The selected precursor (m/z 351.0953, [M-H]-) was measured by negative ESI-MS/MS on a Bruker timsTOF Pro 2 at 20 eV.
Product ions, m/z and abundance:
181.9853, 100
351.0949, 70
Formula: C15H20N4O2S2
Precursor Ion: C15H19N4O2S2-
Groups: urea; thiophene
Smiles: CCOC1CC(CCNC(=O)Nc2nnc(-c3ccsc3)s2)C1
